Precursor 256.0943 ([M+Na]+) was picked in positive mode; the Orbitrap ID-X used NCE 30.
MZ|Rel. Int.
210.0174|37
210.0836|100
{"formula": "C13H15NO3", "rdbe": "7", "smiles": "Cc1ccc(C(=O)O)cc1NC(=O)C1CCC1"}
